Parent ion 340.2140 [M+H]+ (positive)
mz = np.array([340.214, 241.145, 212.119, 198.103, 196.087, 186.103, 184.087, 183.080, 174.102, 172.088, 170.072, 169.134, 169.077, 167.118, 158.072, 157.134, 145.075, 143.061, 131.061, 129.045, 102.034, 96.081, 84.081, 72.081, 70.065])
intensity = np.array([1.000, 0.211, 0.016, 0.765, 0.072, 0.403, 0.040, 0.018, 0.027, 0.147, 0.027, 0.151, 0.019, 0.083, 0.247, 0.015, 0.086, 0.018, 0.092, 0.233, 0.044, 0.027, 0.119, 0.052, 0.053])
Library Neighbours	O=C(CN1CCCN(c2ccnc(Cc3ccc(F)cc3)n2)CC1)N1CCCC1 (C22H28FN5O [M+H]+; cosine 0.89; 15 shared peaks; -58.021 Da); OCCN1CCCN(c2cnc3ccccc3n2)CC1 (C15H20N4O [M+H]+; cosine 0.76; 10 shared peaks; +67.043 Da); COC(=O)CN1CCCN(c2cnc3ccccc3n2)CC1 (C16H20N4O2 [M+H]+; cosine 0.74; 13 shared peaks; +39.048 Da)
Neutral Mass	339.2059
Formula	C19H25N5O
Groups	amide, tertiary amine, benzene ring, pyrrolidine
Name	1-(pyrrolidin-1-yl)-2-[4-(quinoxalin-2-yl)-1,4-diazepan-1-yl]ethan-1-one
Smiles	O=C(CN1CCCN(c2cnc3ccccc3n2)CC1)N1CCCC1
Instrument	Bruker timsTOF Pro 2
Collision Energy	20/40/60 eV combined
Ccs	179.7
